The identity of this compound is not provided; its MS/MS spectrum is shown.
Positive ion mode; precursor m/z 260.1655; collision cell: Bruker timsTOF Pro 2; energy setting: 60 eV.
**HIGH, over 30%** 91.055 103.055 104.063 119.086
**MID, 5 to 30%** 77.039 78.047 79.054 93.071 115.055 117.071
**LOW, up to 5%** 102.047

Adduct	[M+H]+
Precursor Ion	C16H22NO2+
Fragments	119.086 C9H11+; 104.063 C8H8+; 91.055 C7H7+
Diagnostic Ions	91.055 = benzyl/tropylium, 77.039 = phenyl
Formula	C16H21NO2
Groups	carboxylic acid; tertiary amine; benzene ring; pyrrolidine
Smiles	CCc1cccc(CN2C3CCC2C(C(=O)O)C3)c1
